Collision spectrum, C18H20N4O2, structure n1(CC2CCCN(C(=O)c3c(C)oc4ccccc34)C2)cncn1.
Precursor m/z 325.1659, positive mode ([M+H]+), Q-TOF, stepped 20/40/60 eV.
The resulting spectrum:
peak_mz | Int. | Annotation
:--- | :--- | :---
77.0394 | 49 | C6H5+
103.0549 | 114 | C8H7+
131.0500 | 38 | C9H7O+
159.0450 | 999 | C10H7O2+
193.1096 | 38 | C9H13N4O+
256.1341 | 51 | C16H18NO2+
325.1672 | 90 | C18H21N4O2+
